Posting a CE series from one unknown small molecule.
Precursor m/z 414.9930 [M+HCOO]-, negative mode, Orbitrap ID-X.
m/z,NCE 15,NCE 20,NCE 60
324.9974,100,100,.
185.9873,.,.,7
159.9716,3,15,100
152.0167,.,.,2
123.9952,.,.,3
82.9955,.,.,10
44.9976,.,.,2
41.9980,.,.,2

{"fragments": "324.9974 C14H11Cl2N2OS-; 82.9955 C4H3S-", "formula": "C15H12Cl2N2O3S", "smiles": "O=C(NCC1CN(c2ccc(Cl)c(Cl)c2)C(=O)O1)c1cccs1"}
